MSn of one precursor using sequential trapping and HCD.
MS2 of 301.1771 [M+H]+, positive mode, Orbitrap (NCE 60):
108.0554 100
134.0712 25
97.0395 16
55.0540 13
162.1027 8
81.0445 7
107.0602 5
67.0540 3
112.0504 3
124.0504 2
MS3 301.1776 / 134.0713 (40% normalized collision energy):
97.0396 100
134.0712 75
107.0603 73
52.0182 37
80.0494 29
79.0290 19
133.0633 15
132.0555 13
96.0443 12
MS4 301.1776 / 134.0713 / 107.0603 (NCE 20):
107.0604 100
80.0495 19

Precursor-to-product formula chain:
C15H21N6O+, minus C8H13N3O gives C7H8N3+, minus CHN gives C6H7N2+
{"formula": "C15H20N6O", "smiles": "CCOc1cc(NC2CCN(c3cnccn3)CC2)ncn1"}
